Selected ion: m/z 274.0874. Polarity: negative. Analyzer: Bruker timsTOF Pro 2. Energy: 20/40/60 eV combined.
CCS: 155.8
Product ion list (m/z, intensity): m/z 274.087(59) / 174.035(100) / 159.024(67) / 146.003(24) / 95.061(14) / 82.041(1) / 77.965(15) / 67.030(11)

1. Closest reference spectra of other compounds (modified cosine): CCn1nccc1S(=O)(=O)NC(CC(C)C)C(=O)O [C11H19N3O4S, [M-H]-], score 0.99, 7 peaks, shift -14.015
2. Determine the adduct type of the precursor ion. [M-H]-
3. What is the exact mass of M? 275.0940
4. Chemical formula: C10H17N3O4S
5. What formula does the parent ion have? C10H16N3O4S-
6. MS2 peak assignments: 174.035 C5H8N3O2S-, 159.024 C5H7N2O2S-, 146.003 C3H4N3O2S-, 95.061 C5H7N2-, 77.965 NO2S-, 67.030 C3H3N2-
7. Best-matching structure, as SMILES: O=C(O)C(NS(=O)(=O)c1ccnn1CC)C(C)C
